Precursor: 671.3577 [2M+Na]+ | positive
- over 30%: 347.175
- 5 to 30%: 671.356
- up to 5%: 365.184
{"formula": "C20H24N2O2", "instrument": "Bruker timsTOF Pro 2", "collision_energy": "stepped 20/40/60 eV", "ccs": "277.3"}
